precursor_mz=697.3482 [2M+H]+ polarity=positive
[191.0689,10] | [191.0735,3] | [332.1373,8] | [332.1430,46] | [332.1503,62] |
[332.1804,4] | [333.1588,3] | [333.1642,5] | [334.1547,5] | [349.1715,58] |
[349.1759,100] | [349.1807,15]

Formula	C18H24N2O5
Precursor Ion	C36H49N4O10+
Fragments	349.1759 C18H25N2O5+; 332.1503 C18H22NO5+; 191.0689 C11H11O3+
Groups	amide; methoxy; benzene ring; pyrrolidine
Smiles	COCC1(C(N)=O)CCCN1C(=O)c1ccc(OC2CC2)cc1OC
Instrument	Bruker timsTOF Pro 2
Collision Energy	20 eV
Ccs	262.8
